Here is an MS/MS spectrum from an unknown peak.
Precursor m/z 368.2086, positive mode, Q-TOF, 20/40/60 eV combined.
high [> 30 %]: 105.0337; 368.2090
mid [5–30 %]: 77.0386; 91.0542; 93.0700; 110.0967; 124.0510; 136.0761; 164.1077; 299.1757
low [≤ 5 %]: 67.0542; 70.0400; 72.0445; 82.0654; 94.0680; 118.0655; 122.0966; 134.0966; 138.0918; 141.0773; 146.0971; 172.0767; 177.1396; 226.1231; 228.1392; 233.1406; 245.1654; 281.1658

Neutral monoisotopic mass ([M+H]+): 368.2086 - 1.0073 = 367.2013 Da
Tolerance 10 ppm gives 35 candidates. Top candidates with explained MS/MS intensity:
C20H25N5O2 +1.4 ppm, 98%
C17H26FN5O3 -1.8 ppm, 98%
C17H29N5O2S -7.8 ppm, 89%
Rather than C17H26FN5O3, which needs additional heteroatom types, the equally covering C20H25N5O2 is selected (+1.4 ppm, RDBE 11).
Assigned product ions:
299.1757 C18H23N2O2+, loss of C2H3N3
124.0510 C5H6N3O+, loss of C15H20N2O
110.0967 C7H12N+, loss of C13H14N4O2
105.0337 C7H5O+, loss of C13H21N5O; benzoyl
77.0386 C6H5+, loss of C14H21N5O2; phenyl
Parts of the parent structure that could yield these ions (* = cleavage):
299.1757 *CCC(=O)N1C2CCC1CC(N(C)C(=O)c1ccccc1)C2
124.0510 *C(=O)CCn1cncn1
110.0967 *C1CC2CCC(C1)N2*
105.0337 *C(=O)c1ccccc1
Thus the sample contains N-methyl-N-{8-[3-(1H-1,2,4-triazol-1-yl)propanoyl]-8-azabicyclo[3.2.1]octan-3-yl}benzamide (C20H25N5O2), drawn as CN(C(=O)c1ccccc1)C1CC2CCC(C1)N2C(=O)CCn1cncn1.
